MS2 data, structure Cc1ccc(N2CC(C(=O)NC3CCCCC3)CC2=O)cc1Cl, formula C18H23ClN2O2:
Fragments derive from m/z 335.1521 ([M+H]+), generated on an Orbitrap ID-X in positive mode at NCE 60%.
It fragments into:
m/z          Rel. Int.
55.0539      66
72.0440      29
83.0852      35
100.0390     66
119.0727     22
154.0417     999
